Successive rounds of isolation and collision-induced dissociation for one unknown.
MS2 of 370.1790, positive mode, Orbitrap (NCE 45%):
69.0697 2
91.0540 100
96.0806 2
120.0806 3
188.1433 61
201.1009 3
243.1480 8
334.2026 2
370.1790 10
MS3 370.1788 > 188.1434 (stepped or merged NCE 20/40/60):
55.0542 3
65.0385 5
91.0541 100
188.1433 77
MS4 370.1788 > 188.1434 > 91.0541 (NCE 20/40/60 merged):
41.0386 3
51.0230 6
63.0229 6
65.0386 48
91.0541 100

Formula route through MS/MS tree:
C20H25ClN5+ -(C7H7ClN4)-> C13H18N+ -(C6H11N)-> C7H7+
{"adduct": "[M+H]+", "formula": "C20H24ClN5", "name": "N-((3S,4S)-1-benzyl-4-methylpiperidin-3-yl)-2-chloro-N-methyl-7H-pyrrolo[2,3-d]pyrimidin-4-amine", "smiles": "c1ccccc1CN1CCC(C)C(N(C)c2nc(Cl)nc3[nH]ccc23)C1"}
